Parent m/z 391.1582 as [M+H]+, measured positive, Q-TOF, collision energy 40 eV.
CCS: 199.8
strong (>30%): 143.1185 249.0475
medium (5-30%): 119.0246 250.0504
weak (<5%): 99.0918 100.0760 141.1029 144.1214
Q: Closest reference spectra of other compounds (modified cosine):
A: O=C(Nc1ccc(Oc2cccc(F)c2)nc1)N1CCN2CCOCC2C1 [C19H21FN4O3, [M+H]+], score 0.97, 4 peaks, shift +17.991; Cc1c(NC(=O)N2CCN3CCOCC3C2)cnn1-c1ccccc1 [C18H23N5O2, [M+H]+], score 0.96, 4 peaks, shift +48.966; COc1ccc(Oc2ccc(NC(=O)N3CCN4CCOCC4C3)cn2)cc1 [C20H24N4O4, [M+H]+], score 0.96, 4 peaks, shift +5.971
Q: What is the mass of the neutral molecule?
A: 390.1503
Q: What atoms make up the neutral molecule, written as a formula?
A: C19H20F2N4O3
Q: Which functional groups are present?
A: tertiary amine; urea; benzene ring; pyridine; piperazine; morpholine; aryl fluoride
Q: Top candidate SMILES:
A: c1cc(Oc2cccc(F)c2F)ncc1NC(=O)N1CCN2CCOCC2C1
